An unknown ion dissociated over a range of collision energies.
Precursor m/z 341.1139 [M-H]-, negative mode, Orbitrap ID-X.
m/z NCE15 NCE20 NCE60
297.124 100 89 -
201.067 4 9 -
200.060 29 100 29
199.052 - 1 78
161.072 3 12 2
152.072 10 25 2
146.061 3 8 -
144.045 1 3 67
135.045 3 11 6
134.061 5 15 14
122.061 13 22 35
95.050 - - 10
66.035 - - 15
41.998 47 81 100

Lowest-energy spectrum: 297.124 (C17H17N2O3-) on top. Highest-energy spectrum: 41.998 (CNO-) on top.
- Annotate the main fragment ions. 297.124 C17H17N2O3-; 200.060 C11H8N2O2-; 199.052 C11H7N2O2-; 161.072 C9H9N2O-; 152.072 C8H10NO2-; 144.045 C9H6NO-; 135.045 C8H7O2-; 134.061 C8H8NO-
- Which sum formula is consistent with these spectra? C18H18N2O5
- What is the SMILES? c1c(C(NC(=O)c2noc3c2CCCC3)C(=O)O)ccc2c1CCO2
